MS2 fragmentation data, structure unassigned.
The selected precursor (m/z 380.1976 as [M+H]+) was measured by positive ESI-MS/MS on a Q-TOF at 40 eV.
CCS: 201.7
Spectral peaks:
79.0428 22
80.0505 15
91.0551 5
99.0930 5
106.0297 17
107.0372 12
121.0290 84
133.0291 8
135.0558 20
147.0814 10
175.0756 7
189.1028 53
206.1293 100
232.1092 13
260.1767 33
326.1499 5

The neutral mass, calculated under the [M+H]+ assumption, is 380.1976 - 1.0073 = 379.1903 Da.
Mass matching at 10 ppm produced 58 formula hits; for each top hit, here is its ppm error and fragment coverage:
C22H25N3O3 +1.9 ppm, 100%
C17H26ClN7O +4.2 ppm, 100%
C16H26N7O2P +4.7 ppm, 100%
Parsimony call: C22H25N3O3 (+1.9 ppm, RDBE 12) beats C17H26ClN7O, which covers the fragments equally but needs more heteroatom kinds.
Candidate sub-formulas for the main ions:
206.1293 C11H16N3O+, loss of C11H10O2
189.1028 C11H13N2O+, loss of C11H13NO2
135.0558 C7H7N2O+, loss of C15H19NO2
121.0290 C7H5O2+, loss of C15H21N3O
79.0428 C5H5N+, loss of C17H21N2O3
For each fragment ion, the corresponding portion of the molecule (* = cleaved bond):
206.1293 *NC1CCN(C(=O)c2ccncc2)CC1
189.1028 *C1CCN(C(=O)c2ccncc2)CC1
121.0290 *Oc1ccccc1C(*)=O
79.0428 *c1ccncc1
Match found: C22H25N3O3 / O=C(NC1CCN(C(=O)c2ccncc2)CC1)c1ccccc1OCC1CC1
